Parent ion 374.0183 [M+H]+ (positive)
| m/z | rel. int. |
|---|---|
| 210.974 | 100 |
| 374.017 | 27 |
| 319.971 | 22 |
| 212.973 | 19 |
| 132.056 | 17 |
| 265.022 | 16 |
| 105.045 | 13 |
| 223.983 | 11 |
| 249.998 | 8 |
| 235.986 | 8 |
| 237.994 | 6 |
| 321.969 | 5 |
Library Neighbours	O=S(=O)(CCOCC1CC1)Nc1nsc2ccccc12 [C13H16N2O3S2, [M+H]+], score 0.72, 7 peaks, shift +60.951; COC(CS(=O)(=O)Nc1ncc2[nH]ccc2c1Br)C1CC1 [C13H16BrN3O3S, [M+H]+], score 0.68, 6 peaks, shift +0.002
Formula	C13H16BrN3O3S
Rdbe	7
Smiles	O=S(=O)(CCOCC1CC1)Nc1ncc2[nH]ccc2c1Br
Instrument	Bruker timsTOF Pro 2
Collision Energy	stepped 20/40/60 eV
Ccs	172.2
